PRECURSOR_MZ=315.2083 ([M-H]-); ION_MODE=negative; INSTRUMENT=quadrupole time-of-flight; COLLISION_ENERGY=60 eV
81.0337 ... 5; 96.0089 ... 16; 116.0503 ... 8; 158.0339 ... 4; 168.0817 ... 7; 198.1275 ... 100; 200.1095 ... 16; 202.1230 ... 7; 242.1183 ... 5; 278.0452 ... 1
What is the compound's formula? C19H28N2O2. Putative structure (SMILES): CC(C)c1cccc(C(C)C)c1NC(=O)C1CCN(C)C(=O)C1.
